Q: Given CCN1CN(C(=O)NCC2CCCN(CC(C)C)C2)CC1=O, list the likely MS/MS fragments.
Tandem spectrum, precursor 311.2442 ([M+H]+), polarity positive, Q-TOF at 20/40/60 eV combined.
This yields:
m/z 相対強度 帰属
96.0812 5 C6H10N+
98.0970 3 C6H12N+
141.1029 18 C7H13N2O+
152.1439 2 C10H18N+
197.1656 67 C11H21N2O+
226.1920 2 C12H24N3O+
311.2455 100 C16H31N4O2+
Collision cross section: 183.2
